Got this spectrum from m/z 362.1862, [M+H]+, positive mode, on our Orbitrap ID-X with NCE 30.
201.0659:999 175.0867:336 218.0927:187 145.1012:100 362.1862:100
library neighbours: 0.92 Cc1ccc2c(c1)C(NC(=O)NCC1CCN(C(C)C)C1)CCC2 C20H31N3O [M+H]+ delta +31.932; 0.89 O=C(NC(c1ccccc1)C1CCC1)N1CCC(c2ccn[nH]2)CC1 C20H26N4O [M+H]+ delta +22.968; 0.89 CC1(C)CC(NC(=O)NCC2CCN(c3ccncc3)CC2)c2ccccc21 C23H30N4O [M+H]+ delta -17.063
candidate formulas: C22H23N3O2 (-0.3 ppm), C15H28F4NO2P (-1.3 ppm), C11H28FN5O5S (-1.6 ppm), C16H28ClF4NO (-1.7 ppm); 26 CHNOPSFCl formulas within 5 ppm
formula: C22H23N3O2
fragments: 218.0927 C11H12N3O2+, 201.0659 C11H9N2O2+, 175.0867 C10H11N2O+
smiles: Cn1c(=O)ccc2ccc(NC(=O)NC3(C)CCCc4ccccc43)cc21
